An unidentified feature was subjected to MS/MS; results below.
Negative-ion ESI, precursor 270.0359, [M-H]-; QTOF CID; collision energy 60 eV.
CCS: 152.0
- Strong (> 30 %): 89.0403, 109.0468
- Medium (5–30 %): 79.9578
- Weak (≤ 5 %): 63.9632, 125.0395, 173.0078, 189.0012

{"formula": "C10H10FN3O3S", "smiles": "Cc1cc(F)ccc1S(=O)(=O)Nc1nonc1C"}
